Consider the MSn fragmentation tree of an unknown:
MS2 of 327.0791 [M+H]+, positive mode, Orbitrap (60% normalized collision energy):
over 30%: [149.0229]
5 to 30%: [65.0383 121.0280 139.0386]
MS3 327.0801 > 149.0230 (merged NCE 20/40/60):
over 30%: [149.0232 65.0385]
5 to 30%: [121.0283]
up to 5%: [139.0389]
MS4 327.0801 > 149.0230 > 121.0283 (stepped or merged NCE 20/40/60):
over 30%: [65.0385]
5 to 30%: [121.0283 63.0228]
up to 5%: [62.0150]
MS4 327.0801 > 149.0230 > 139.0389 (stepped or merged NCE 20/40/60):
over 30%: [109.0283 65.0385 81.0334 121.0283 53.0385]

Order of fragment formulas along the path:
C17H15N2O3S+ -(C9H10N2S)-> C8H5O3+ -(CO)-> C7H5O2+
- Which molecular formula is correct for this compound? C17H14N2O3S
- Best-matching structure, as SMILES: Cc1cc(C)c2nc(NC(=O)c3ccc4c(c3)OCO4)sc2c1
- What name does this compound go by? N-(4,6-dimethyl-1,3-benzothiazol-2-yl)-1,3-benzodioxole-5-carboxamide
